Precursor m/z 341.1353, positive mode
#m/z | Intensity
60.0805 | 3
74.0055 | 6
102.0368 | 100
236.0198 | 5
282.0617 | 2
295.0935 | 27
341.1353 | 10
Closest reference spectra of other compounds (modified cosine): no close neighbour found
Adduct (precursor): [M+H]+
Neutral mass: 340.1279
Formulas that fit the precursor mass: C16H24N2O2S2 (+0.3 ppm), C8H17F5N6O3 (-0.6 ppm), C13H22F2N2O4S (+3.5 ppm), C16H19ClF2N4 (+4.1 ppm), C13H17FN6O4 (-4.4 ppm); 36 CHNOPSFCl formulas within 5 ppm
Chemical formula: C16H24N2O2S2
Losses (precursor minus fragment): C2H6O (ethanol) to 295.0935
Q: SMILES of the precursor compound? CCOC(=O)c1c(NC(=S)N(C)CC)sc2c1C(C)CCC2
Which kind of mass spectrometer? Orbitrap ID-X
Which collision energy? 15% (normalized)
